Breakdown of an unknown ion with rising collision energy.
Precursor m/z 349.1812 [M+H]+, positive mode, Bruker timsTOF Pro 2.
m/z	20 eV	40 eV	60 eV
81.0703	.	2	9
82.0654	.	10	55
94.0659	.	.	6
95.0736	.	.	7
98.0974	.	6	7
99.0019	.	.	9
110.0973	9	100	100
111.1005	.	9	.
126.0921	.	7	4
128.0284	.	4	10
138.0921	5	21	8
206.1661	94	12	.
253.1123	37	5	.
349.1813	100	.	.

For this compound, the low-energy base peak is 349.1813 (C16H25N6OS+) and the high-energy base peak is 110.0973 (C7H12N+).
Major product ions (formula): 253.1123 C11H17N4OS+; 206.1661 C12H20N3+; 138.0921 C8H12NO+; 128.0284 C4H6N3S+; 110.0973 C7H12N+; 82.0654 C5H8N+. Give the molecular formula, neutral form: C16H24N6OS. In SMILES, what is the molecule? Cc1cc(C)n(CC2CCCCN2CC(=O)Nc2nnc(C)s2)n1.
